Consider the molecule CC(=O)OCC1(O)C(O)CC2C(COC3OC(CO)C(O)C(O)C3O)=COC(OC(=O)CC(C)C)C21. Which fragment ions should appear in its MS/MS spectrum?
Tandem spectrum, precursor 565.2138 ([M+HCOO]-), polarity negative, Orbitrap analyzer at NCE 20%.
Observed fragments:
**+++ above 30% of base peak** 89.024 [C3H5O3-],179.056 [C6H11O6-]
**++ 5-30%** 59.014 [C2H3O2-],71.014 [C3H3O2-],101.024 [C4H5O3-],101.061 [C5H9O2-],113.025 [C5H5O3-],119.035 [C4H7O4-],143.035 [C6H7O4-],161.046 [C6H9O5-],281.123
**+ below 5%** 44.998 [CHO2-],131.035 [C5H7O4-],149.046 [C5H9O5-],241.050,519.207 [C23H35O13-]
